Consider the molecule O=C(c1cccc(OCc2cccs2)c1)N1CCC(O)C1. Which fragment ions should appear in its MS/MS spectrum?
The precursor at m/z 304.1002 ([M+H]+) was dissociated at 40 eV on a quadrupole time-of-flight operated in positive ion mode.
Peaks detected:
#mass height Annotation
92.0258 0.05 C6H4O+
97.0109 1.00 C5H5S+
99.0068 0.05
120.0210 0.11 C7H4O2+
121.0284 0.08 C7H5O2+
207.0896 0.06 C11H13NO3+
208.0962 0.03 C11H14NO3+
